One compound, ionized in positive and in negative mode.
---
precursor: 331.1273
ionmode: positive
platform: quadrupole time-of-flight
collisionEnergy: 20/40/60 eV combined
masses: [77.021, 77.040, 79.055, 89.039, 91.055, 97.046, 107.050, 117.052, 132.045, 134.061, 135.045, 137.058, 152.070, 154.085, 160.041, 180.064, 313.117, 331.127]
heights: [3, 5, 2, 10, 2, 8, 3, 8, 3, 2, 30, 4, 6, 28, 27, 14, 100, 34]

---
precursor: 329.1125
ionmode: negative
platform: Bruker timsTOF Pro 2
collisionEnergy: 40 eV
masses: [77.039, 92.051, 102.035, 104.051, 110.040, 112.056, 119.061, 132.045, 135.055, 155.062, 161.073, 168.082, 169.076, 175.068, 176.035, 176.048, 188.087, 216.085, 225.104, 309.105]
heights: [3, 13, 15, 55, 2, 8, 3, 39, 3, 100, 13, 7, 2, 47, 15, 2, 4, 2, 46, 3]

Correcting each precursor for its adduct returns 330.1200 from 331.1273 as [M+H]+; 330.1198 from 329.1125 as [M-H]-.
formula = C15H17F3N2O3
fragments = from the [M+H]+ precursor, 313.117 C15H16F3N2O2+, 180.064 C7H9F3NO+, 154.085 C6H11F3N+, 152.070 C8H10NO2+, 117.052 C6H7F2+
smiles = O=C(O)c1cccc(CNC(=O)N2CCCC(C(F)(F)F)C2)c1
